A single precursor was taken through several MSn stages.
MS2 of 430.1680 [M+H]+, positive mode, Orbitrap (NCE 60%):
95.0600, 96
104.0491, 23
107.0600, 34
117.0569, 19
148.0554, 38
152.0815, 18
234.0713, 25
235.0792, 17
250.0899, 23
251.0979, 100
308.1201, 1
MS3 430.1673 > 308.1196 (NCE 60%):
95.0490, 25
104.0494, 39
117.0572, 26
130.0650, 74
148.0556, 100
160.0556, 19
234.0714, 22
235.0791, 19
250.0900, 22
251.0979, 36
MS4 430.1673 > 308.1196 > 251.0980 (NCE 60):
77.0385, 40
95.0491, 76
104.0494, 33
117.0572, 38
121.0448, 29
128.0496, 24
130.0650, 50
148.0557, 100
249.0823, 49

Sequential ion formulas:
C24H21FN5O2+ -(C6H6N2O)-> C18H15FN3O+ -(C2H3NO)-> C16H12FN2+
Formula: C24H20FN5O2
Smiles: O=C(Cc1cn(-c2ccccc2)nc1-c1ccc(F)cc1)NCC(=O)Nc1cccnc1
